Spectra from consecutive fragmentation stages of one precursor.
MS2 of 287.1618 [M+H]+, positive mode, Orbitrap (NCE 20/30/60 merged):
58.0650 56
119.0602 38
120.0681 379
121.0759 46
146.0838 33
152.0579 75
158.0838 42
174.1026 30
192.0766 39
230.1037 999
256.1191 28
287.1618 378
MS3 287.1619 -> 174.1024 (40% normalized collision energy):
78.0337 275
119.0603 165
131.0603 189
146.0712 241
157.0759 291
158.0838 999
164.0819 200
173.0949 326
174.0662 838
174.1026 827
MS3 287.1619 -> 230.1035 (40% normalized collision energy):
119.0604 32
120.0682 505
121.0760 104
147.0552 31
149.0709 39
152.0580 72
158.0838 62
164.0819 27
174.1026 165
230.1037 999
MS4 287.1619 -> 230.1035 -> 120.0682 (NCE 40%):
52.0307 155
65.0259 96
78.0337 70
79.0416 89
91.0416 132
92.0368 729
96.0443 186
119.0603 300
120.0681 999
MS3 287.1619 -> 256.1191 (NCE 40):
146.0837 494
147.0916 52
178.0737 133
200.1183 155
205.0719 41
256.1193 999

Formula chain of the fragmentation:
C14H19N6O+ -(C4H7N3O)-> C10H12N3+
C14H19N6O+ -(C3H7N)-> C11H12N5O+ -(C4H4N3O)-> C7H8N2+
C14H19N6O+ -(CH5N)-> C13H14N5O+
Based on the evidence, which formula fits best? C14H18N6O
Structure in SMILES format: c1c(C(=O)Nc2cn[nH]c2)ccnc1N1CCN(C)CC1
